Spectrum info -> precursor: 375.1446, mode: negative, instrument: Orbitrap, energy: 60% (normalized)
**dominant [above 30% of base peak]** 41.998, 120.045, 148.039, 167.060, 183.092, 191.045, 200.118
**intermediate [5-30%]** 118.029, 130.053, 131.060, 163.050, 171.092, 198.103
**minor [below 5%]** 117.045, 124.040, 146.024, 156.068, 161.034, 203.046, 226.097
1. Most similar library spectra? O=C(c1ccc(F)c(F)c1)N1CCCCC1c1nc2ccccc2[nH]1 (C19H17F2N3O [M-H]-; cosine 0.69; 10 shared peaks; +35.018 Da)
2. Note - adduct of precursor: [M-H]-
3. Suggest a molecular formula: C21H20N4O3
4. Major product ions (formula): 191.045 C9H7N2O3-; 183.092 C12H11N2-; 148.039 C8H6NO2-; 120.045 C7H6NO-; 41.998 CNO-
5. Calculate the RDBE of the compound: 14
6. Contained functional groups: amide, lactam, benzene ring, piperidine, imidazole
7. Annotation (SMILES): O=C1COc2ccc(C(=O)N3CCCCC3c3nc4ccccc4[nH]3)cc2N1
8. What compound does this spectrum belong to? [2-(1H-benzimidazol-2-yl)piperidin-1-yl](3-hydroxy-2H-1,4-benzoxazin-6-yl)methanone
